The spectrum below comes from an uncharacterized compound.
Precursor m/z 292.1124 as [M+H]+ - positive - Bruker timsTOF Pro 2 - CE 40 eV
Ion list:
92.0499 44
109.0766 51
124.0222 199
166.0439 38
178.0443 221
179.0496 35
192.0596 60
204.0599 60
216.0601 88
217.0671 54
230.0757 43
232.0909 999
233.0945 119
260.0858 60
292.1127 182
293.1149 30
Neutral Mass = 291.1041
Precursor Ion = C14H18N3O2S+
Fragments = 260.0858 C13H14N3OS+, 232.0909 C12H14N3S+, 230.0757 C12H12N3S+, 216.0601 C11H10N3S+, 204.0599 C10H10N3S+, 192.0596 C9H10N3S+, 178.0443 C8H8N3S+, 166.0439 C7H8N3S+
Neutral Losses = CH4O (methanol) to 260.0858; C4H8O2 (C4H8O2) to 204.0599
Formula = C14H17N3O2S
Rdbe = 8
Groups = ester, methoxy, thiophene
Smiles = COC(=O)C1CCc2nnc(-c3ccc(C)s3)n2CC1
Name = methyl 3-(5-methylthiophen-2-yl)-5H,6H,7H,8H,9H-[1,2,4]triazolo[4,3-a]azepine-7-carboxylate
